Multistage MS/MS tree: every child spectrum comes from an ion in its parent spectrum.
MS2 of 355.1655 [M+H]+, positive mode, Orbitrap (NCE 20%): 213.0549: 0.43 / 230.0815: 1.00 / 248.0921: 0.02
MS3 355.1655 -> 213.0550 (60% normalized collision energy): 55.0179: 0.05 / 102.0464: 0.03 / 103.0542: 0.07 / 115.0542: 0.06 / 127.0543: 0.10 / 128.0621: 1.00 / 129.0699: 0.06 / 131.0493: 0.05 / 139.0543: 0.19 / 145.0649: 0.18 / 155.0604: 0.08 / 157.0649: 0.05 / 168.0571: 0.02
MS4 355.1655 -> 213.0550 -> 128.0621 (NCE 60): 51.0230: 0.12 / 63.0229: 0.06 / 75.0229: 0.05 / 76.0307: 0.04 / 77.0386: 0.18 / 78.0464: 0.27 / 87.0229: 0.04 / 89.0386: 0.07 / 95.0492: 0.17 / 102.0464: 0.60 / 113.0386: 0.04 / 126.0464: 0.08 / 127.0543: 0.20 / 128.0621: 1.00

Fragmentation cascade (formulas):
C20H23N2O4+ -(C7H14N2O)-> C13H9O3+
- State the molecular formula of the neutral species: C20H22N2O4
- 2D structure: NC(=O)c1cccc(-c2cc(OC(=O)NC3CCCCC3)ccc2O)c1
